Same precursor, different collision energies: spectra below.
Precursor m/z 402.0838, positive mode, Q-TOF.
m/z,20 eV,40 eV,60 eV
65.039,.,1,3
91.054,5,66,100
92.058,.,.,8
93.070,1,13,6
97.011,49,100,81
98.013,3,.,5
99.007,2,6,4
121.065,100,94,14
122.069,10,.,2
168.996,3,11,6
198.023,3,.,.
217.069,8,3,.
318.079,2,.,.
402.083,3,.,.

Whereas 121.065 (C8H9O+) is the most intense fragment under gentle conditions, 91.054 (C7H7+) prevails under harsh ones.
ADDUCT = [M+H]+
FRAGMENTS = 168.996 C7H5O3S+, 121.065 C8H9O+, 97.011 C5H5S+, 93.070 C7H9+, 91.054 C7H7+
FORMULA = C20H19NO4S2
SMILES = COC(=O)c1ccc(C(=O)N(Cc2cccs2)Cc2ccccc2OC)s1
NAME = methyl 5-{[(2-methoxyphenyl)methyl][(thiophen-2-yl)methyl]carbamoyl}thiophene-2-carboxylate
